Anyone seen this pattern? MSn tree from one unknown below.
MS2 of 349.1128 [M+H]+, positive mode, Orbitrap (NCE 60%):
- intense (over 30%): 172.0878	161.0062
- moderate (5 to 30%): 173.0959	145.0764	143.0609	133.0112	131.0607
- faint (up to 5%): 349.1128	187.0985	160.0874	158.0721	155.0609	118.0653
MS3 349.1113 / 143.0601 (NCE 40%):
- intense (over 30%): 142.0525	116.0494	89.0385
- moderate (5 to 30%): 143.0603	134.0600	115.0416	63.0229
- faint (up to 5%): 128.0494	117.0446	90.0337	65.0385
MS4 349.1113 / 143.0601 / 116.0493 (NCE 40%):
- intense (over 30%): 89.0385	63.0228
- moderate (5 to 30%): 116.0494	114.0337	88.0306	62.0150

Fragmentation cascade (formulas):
C19H17N4OS+, minus C10H10N2OS gives C9H7N2+, minus CHN gives C8H6N+
Question: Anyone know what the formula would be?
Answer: C19H16N4OS
Question: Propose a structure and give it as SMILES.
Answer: Cn1cc(-c2ccc(CNC(=O)c3cc4ccccc4s3)cn2)cn1
